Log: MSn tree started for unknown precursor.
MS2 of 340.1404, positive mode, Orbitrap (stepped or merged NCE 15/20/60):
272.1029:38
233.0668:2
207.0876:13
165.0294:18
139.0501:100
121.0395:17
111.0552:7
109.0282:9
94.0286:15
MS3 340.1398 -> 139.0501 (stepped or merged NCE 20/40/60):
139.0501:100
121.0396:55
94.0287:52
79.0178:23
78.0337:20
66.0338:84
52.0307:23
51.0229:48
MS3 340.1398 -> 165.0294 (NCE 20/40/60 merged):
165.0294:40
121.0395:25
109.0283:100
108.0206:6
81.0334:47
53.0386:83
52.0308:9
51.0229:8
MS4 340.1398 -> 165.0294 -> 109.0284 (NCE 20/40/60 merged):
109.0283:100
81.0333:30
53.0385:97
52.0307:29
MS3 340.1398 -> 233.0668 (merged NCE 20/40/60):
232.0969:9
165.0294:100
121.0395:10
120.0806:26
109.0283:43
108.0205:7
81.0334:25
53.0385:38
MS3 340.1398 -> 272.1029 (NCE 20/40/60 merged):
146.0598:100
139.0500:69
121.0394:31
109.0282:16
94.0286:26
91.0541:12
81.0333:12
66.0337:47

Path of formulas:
C17H18N5O3+ -(C11H11N3O)-> C6H7N2O2+
C17H18N5O3+ -(C10H13N3)-> C7H5N2O3+ -(CN2O)-> C6H5O2+
C17H18N5O3+ -(C7H9N)-> C10H9N4O3+
C17H18N5O3+ -(C3H4N2)-> C14H14N3O3+
Precursor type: [M+H]+. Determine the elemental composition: C17H17N5O3. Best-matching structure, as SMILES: Cc1ccc(NC(=O)NNC(=O)c2ccc(Cn3cccn3)o2)cc1. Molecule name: N-(4-methylphenyl)-2-[5-(1H-pyrazol-1-ylmethyl)-2-furoyl]hydrazinecarboxamide.
